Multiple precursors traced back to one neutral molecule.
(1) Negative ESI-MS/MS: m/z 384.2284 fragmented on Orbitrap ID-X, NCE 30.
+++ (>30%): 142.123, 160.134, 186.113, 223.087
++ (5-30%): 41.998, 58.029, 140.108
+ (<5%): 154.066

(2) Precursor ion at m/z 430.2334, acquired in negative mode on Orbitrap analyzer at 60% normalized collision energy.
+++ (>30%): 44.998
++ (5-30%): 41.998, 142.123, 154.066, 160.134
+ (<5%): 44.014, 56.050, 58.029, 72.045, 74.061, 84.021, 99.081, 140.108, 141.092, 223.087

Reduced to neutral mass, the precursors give 385.2357 from 384.2284 as [M-H]-; 385.2352 from 430.2334 as [M+HCOO]-.
{"formula": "C22H31N3O3", "fragments": "from the [M-H]- precursor, 223.087 C14H11N2O-, 186.113 C9H16NO3-, 160.134 C8H18NO2-, 142.123 C8H16NO-, 41.998 CNO-", "smiles": "CC(NC(=O)NC(CO)CC(O)C(C)(C)C)c1ccc(-c2ccncc2)cc1"}
